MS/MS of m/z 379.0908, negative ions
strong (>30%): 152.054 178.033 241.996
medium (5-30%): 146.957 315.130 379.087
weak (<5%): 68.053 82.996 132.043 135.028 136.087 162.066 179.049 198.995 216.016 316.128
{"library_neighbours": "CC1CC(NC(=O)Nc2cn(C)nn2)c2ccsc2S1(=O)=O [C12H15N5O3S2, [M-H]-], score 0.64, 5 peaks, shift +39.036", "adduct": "[M-H]-", "formula": "C16H20N4O3S2", "precursor_ion": "C16H19N4O3S2-", "fragments": "241.996 C9H8NO3S2-; 178.033 C9H8NOS-; 152.054 C8H10NS-", "smiles": "CC1CC(NC(=O)Nc2cn(C)nc2C2CC2)c2ccsc2S1(=O)=O", "instrument": "Bruker timsTOF Pro 2", "collision_energy": "20 eV", "ccs": "194.1"}
